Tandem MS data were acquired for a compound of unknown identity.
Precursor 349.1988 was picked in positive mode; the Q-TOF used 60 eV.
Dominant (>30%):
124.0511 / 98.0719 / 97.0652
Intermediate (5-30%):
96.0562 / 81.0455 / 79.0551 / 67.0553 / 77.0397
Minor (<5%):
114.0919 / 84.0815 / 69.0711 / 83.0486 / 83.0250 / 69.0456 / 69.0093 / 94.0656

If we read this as [M+H]+, the neutral should be 349.1988 - 1.0073 = 348.1915 Da.
Elemental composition C16H24N6O3 (+1.5 ppm, RDBE 8), picked from 36 formulas within 10 ppm.
Main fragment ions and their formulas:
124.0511 C5H6N3O+, loss of C11H19N3O2
114.0919 C6H12NO+, loss of C10H13N5O2
98.0719 C4H8N3+, loss of C12H17N3O3
97.0652 C6H9O+, loss of C10H16N6O2
96.0562 C4H6N3+, loss of C12H19N3O3
81.0455 C4H5N2+, loss of C12H20N4O3
79.0551 C6H7+, loss of C10H18N6O3
77.0397 C6H5+, loss of C10H20N6O3
67.0553 C5H7+, loss of C11H18N6O3
Q: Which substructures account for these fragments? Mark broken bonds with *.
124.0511 *C(=O)Nc1ccn(C)n1
114.0919 *NC(*)C1CCOCC1
98.0719 *Nc1ccn(C)n1
97.0652 *C(*)C1CCOCC1
Candidate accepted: CC(C)c1noc(C(NC(=O)Nc2ccn(C)n2)C2CCOCC2)n1, C16H24N6O3.
